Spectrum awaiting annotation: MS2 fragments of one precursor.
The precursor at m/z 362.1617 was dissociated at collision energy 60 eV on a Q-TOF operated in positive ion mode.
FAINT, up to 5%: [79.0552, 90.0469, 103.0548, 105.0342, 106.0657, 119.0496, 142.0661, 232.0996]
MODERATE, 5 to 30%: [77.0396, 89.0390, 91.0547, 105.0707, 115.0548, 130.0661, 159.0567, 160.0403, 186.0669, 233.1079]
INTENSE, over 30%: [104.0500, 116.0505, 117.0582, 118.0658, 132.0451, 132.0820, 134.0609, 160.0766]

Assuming [M+H]+, what neutral mass results? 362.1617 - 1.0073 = 361.1544 Da.
Elemental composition C20H19N5O2 (+1.5 ppm, RDBE 14), picked from 66 formulas within 10 ppm.
Fragment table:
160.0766 C10H10NO+, loss of C10H10N4O
134.0609 C8H8NO+, loss of C12H12N4O
132.0820 C9H10N+, loss of C11H10N4O2
118.0658 C8H8N+, loss of C12H12N4O2
117.0582 C8H7N+, loss of C12H13N4O2
116.0505 C8H6N+, loss of C12H14N4O2
104.0500 C7H6N+, loss of C13H14N4O2
Proposed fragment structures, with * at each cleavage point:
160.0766 *C1CC(=O)N(c2ccccc2)C1
104.0500 *CN(*)c1ccccc1
The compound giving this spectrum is N-(5-oxo-1-phenylpyrrolidin-3-yl)-2-[(1H-1,2,4-triazol-1-yl)methyl]benzamide, C20H19N5O2, SMILES O=C(NC1CC(=O)N(c2ccccc2)C1)c1ccccc1Cn1cncn1.
